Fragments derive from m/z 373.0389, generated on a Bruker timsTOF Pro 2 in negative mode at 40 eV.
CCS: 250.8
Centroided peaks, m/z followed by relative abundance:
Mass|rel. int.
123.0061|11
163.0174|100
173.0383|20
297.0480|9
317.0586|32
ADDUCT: [M+Cl]-
NEUTRAL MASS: 338.0678
FRAGMENTS: 297.0480 C16H7F2N2O2-, 163.0174 C7H3F4-
FORMULA: C16H10F4N2O2
SMILES: Cc1nc2ccc(NC(=O)c3ccc(F)cc3C(F)(F)F)cc2o1
